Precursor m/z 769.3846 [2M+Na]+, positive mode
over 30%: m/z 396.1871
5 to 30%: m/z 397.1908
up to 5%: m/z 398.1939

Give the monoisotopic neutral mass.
373.1977
So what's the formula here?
C18H26F3N3O2
MS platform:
Bruker timsTOF Pro 2
Collision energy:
20/40/60 eV combined
Collision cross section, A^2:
269.3
